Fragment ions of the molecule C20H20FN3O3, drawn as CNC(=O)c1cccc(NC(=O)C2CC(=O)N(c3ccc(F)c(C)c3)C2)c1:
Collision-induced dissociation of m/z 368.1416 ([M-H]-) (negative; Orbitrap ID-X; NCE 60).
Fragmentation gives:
<peaks>
[41.998] 13 CNO-
[92.050] 41 C6H6N-
[144.045] 23 C9H6NO-
[146.061] 74 C9H8NO-
[149.071] 64 C8H9N2O-
[175.050] 25 C9H7N2O2-
[178.068] 16
[203.082] 100 C11H11N2O2-
</peaks>
